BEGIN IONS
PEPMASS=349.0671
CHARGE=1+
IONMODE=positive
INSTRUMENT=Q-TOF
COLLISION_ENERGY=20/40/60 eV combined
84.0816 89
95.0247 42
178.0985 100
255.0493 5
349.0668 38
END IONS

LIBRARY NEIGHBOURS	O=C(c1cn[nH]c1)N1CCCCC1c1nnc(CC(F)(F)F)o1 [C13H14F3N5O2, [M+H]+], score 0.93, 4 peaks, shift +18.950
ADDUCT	[M+H]+
FORMULA	C15H17BrN4O
FRAGMENTS	255.0493 C11H16BrN2+; 178.0985 C9H12N3O+; 95.0247 C4H3N2O+; 84.0816 C5H10N+
DIAGNOSTIC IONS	84.0816 = tetrahydropyridinium (piperidine type)
SMILES	O=C(c1cn[nH]c1)N1CCCC(Nc2cccc(Br)c2)C1
